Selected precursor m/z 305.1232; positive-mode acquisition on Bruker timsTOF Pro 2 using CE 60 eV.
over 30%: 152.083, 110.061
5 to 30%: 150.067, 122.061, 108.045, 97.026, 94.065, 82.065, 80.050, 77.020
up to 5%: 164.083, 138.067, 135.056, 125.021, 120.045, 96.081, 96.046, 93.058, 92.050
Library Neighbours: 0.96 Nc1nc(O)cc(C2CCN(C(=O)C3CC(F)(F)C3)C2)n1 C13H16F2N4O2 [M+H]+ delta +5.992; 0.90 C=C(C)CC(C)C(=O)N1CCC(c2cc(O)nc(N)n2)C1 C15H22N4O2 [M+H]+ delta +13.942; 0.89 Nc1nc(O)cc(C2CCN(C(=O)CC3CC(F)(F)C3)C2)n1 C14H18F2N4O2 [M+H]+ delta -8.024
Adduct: [M+H]+
Neutral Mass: 304.1147
Formula: C12H15F3N4O2
Precursor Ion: C12H16F3N4O2+
Fragments: 110.061 C6H8NO+; 97.026 C3H4F3+; 77.020 C3H3F2+
Groups: amide; pyrrolidine; pyrimidine; trifluoromethyl
Smiles: Nc1nc(O)cc(C2CCN(C(=O)CCC(F)(F)F)C2)n1
